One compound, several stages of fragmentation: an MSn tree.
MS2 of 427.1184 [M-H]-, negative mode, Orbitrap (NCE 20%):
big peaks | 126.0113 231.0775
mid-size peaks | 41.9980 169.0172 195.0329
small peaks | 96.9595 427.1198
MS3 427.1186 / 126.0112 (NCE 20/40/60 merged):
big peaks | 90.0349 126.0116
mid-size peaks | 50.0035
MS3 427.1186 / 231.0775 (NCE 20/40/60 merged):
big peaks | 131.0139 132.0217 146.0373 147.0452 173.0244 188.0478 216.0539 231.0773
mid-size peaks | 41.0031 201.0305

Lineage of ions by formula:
C21H20ClN4O4-, minus C15H15N3O4 gives C6H5ClN-
C21H20ClN4O4-, minus C9H9ClN2O gives C12H11N2O3-
{"formula": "C21H21ClN4O4", "smiles": "O(C)c1ccc(-c2ccc(=O)n(CCNC(=O)Nc3ccccc3Cl)n2)cc1OC"}
